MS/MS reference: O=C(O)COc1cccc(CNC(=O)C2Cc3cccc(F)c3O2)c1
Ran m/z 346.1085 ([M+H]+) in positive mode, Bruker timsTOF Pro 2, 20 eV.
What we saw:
m/z (Th),RA,Ion
107.0494,9,C7H7O+
136.0757,12,C8H10NO+
137.0405,7,C8H6FO+
147.0453,7,
149.0403,6,C9H6FO+
165.0550,100,C9H9O3+
177.0338,4,
194.0609,4,C10H9FNO2+
283.0767,4,C17H12FO3+
288.1033,4,C16H15FNO3+
300.1036,39,C17H15FNO3+
346.1092,22,C18H17FNO5+
